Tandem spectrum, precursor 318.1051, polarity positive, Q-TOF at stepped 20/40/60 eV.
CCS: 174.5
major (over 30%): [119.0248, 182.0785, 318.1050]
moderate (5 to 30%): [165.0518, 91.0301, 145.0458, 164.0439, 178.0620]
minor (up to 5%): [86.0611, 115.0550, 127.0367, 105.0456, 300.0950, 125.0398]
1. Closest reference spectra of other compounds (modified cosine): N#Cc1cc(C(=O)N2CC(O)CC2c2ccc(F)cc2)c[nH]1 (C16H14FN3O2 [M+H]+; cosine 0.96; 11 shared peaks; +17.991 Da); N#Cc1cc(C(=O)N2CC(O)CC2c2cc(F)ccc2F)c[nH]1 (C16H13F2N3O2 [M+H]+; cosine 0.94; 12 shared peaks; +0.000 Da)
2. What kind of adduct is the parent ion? [M+H]+
3. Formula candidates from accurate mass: C16H13F2N3O2 (+0.8 ppm), C9H13F2N9S (-1.4 ppm), C10H15N5O7 (+2.1 ppm), C9H24N3O3PS2 (-5.8 ppm), C9H16N7O4P (-7.3 ppm); 56 CHNOPSFCl formulas within 10 ppm
4. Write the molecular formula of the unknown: C16H13F2N3O2
5. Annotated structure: c1cc(F)c(F)cc1C1CC(O)CN1C(=O)c1c[nH]c(C#N)c1
